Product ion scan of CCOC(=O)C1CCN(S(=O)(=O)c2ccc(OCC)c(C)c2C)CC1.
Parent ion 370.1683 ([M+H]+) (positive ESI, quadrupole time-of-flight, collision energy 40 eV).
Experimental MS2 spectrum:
[
mz: 91.054, int: 229 <C7H7+>;
mz: 93.070, int: 318 <C7H9+>;
mz: 105.070, int: 977 <C8H9+>;
mz: 121.102, int: 1000 <C9H13+>;
mz: 131.086, int: 274 <C10H11+>;
mz: 134.073, int: 235 <C9H10O+>;
mz: 137.060, int: 284 <C8H9O2+>;
mz: 149.097, int: 657 <C10H13O+>
]
CCS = 185.9
